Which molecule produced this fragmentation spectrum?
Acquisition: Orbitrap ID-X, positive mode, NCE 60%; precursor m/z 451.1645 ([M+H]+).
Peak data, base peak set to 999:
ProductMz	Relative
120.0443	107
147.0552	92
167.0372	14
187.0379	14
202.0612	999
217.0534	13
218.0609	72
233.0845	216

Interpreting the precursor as [M+H]+ gives M = 451.1645 - 1.0073, i.e. 450.1572 Da.
Taking C23H23ClN6O2 from the 125 candidates at 5 ppm (+0.3 ppm error, RDBE 15).
Given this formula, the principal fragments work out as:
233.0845 C13H14ClN2+, loss of C10H10N4O2
202.0612 C10H8N3O2+, loss of C13H16ClN3
120.0443 C7H6NO+, loss of C16H18ClN5O
Fragment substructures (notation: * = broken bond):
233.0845 *CCCC(*)(C)c1nc2c(C)c(Cl)ccc2[nH]1
202.0612 *C(=O)c1cc(OC)ccc1-n1nccn1
It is Nemorexant, C23H23ClN6O2; SMILES string COc1ccc(-n2nccn2)c(C(=O)N2CCCC2(C)c2nc3c(C)c(Cl)ccc3[nH]2)c1.
Classification: Triazoles
